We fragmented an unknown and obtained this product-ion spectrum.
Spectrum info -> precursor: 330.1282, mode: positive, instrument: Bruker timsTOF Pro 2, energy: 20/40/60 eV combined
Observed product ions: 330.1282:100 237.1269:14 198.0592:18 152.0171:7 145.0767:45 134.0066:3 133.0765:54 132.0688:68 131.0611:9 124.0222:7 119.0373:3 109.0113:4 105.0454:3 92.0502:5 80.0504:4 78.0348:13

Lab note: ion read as [M+H]+, so M = 330.1282 - 1.0073 = 329.1209 Da.
Searched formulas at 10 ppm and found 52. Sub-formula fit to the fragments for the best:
C14H20FN3O3S -0.1 ppm, 88%
C12H14F3N7O -0.8 ppm, 85%
C17H19N3O2S +3.4 ppm, 93%
C14H23N3O2S2 -6.8 ppm, 88%
C12H17F2N7S -7.6 ppm, 90%
On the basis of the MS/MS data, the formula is C17H19N3O2S (+3.4 ppm; 10 rings and double bonds).
Identify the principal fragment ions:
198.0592 C9H12NO2S+, loss of C8H8N2
152.0171 C7H6NOS+, loss of C10H14N2O
145.0767 C9H9N2+, loss of C8H11NO2S
133.0765 C8H9N2+, loss of C9H11NO2S
132.0688 C8H8N2+, loss of C9H12NO2S
131.0611 C8H7N2+, loss of C9H13NO2S
124.0222 C6H6NS+, loss of C11H14N2O2
Structural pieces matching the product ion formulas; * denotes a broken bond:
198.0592 *CNc1ccccc1S(=O)(=O)CC
145.0767 *CCc1cn2ccccc2n1
133.0765 *Cc1cn2ccccc2n1
132.0688 *Cc1cn2ccccc2n1
Candidate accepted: CCS(=O)(=O)c1ccccc1NCCc1cn2ccccc2n1, C17H19N3O2S.
